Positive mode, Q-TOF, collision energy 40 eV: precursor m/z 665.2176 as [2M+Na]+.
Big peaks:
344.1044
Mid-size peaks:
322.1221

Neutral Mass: 321.1147
Formula: C15H19N3O3S
